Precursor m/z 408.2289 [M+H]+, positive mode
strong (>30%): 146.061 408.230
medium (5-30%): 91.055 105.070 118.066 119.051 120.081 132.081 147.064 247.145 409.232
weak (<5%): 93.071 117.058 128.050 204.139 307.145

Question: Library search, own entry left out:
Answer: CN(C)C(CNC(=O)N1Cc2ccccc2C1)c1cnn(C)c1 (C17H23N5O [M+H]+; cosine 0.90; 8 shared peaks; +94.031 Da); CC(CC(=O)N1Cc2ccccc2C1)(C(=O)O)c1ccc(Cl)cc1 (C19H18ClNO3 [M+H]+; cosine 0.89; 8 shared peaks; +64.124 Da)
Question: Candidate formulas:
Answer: C24H29N3O3 (+1.8 ppm), C19H30ClN7O (+3.9 ppm), C17H26FN9O2 (+5.6 ppm); 63 CHNOPSFCl formulas within 10 ppm
Question: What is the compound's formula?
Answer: C24H29N3O3
Question: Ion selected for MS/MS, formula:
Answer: C24H30N3O3+
Question: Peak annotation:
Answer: 146.061 C9H8NO+; 120.081 C8H10N+; 119.051 C8H7O+; 118.066 C8H8N+; 91.055 C7H7+
Question: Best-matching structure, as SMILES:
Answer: O=C(NCc1ccccc1CN1CCC(O)CC1)C(=O)Nc1ccc2c(c1)CCC2
Question: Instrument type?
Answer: Bruker timsTOF Pro 2
Question: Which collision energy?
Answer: stepped 20/40/60 eV
Question: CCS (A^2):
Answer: 209.6
